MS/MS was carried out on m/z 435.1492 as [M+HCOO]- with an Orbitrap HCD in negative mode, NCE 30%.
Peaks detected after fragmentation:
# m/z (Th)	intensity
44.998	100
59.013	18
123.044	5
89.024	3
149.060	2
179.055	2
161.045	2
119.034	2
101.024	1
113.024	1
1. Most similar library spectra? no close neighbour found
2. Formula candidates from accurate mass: C21H24ClFN2O2 (-0.1 ppm), C15H32Cl2N2O3S (-0.2 ppm), C11H22ClF3N8O2 (+0.9 ppm), C18H25ClF2N2O3 (-3.0 ppm), C17H26O10 (-4.1 ppm); 61 CHNOPSFCl formulas within 5 ppm
3. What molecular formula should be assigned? C17H26O10
4. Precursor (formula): C18H27O12-
5. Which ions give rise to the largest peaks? 123.044 C7H7O2-, 59.013 C2H3O2-, 44.998 CHO2-
6. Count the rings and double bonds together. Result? 5
7. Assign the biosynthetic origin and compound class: Terpenoids / Monoterpenoids
8. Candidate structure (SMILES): CC(=O)OC1(C)CCC2(O)C=COC(OC3OC(CO)C(O)C(O)C3O)C21
9. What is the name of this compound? reptoside
